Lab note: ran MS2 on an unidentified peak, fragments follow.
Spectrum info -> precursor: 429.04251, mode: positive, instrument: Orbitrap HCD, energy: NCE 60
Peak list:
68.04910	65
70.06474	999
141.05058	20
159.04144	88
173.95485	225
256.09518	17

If [M+H]+ is correct, the neutral compound is 429.04251 - 1.0073 = 428.0352 Da.
The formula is C18H16BrF3N2O2 (+1.2 ppm, RDBE 10).
Key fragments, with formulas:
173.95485 C5H5BrNO+, loss of C13H12F3NO
159.04144 C8H6F3+, loss of C10H11BrN2O2
70.06474 C4H8N+, loss of C14H9BrF3NO2; pyrrolinium (proline/pyrrolidine immonium)
68.04910 C4H6N+, loss of C14H11BrF3NO2
Bond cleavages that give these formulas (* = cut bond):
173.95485 *Oc1ccc(Br)cn1
159.04144 *Cc1cccc(C(F)(F)F)c1
70.06474 *C1CCN(*)C1
68.04910 *C1CCN(*)C1
Annotation: O=C(Cc1cccc(C(F)(F)F)c1)N1CCC(Oc2ccc(Br)cn2)C1, C18H16BrF3N2O2
